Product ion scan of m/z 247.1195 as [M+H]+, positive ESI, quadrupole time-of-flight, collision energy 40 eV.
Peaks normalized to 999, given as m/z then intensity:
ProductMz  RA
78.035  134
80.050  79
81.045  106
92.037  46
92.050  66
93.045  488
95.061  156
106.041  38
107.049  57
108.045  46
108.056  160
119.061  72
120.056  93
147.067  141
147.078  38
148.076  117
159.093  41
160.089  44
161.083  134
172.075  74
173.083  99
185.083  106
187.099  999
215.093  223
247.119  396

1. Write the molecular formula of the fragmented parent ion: C12H15N4O2+
2. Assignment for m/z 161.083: C8H9N4+
3. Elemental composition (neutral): C12H14N4O2
4. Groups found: ester, methoxy
5. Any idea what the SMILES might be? COC(=O)C1CCc2nnc(-c3ccc[nH]3)n2C1
